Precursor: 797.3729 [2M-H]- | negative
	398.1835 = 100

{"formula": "C20H25N5O4", "precursor_ion": "C40H49N10O8-", "rdbe": "11", "instrument": "Bruker timsTOF Pro 2", "collision_energy": "20 eV", "ccs": "287.1"}
